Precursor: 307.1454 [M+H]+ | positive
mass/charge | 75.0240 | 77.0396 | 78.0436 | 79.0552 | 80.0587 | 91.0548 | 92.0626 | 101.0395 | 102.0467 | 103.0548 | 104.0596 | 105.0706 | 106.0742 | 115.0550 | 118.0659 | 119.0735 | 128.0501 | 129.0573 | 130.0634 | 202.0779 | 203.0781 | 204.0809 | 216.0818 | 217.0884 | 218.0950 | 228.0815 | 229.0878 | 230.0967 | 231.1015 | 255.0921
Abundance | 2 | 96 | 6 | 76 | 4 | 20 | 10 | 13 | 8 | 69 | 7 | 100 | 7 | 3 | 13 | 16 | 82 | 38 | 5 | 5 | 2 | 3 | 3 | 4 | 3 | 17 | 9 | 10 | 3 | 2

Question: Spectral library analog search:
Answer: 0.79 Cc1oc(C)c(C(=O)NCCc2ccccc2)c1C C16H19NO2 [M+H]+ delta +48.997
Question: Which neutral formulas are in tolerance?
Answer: C17H23O3P (-1.2 ppm), C19H18N2O2 (+4.2 ppm), C14H19ClN6 (+7.0 ppm), C16H19F5 (-8.4 ppm); 33 CHNOPSFCl formulas within 10 ppm
Question: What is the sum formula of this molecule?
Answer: C19H18N2O2
Question: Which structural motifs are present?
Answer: amide, methoxy, benzene ring, pyridine
Question: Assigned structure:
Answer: COCc1cccc(CNC(=O)c2nccc3ccccc23)c1
Question: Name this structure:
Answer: N-{[3-(methoxymethyl)phenyl]methyl}isoquinoline-1-carboxamide
Question: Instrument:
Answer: Bruker timsTOF Pro 2
Question: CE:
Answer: 60 eV
